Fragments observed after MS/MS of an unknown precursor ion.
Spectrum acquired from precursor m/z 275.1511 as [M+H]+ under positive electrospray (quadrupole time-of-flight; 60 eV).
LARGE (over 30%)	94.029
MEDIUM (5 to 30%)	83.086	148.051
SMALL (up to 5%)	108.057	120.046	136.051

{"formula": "C14H18N4O2", "smiles": "O=C(NCc1nc(-c2ccco2)n[nH]1)C1CCCCC1"}
